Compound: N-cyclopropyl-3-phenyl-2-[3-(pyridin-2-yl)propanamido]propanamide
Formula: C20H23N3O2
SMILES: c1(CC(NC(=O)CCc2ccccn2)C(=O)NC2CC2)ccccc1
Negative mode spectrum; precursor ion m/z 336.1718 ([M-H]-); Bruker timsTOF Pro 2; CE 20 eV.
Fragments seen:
strong (>30%): 149.0735 [C8H9N2O-] 186.0924 [C12H12NO-]
medium (5-30%): 133.0655 [C9H9O-]
weak (<5%): 132.0444 [C8H6NO-] 265.1458
Collision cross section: 183.4
